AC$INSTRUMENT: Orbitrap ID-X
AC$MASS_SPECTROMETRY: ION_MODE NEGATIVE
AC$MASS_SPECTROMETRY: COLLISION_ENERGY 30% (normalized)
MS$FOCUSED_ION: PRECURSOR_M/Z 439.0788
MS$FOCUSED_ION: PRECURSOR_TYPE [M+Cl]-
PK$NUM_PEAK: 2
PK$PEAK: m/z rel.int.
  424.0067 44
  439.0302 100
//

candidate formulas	C17H17F5N4S (0.0 ppm), C21H21FO5S (+0.1 ppm), C13H16F3N8O2P (+2.0 ppm), C14H19ClF2N8S (-4.0 ppm), C24H21ClN2S (-4.9 ppm); 98 CHNOPSFCl formulas within 5 ppm
formula	C21H21FO5S
rdbe	11
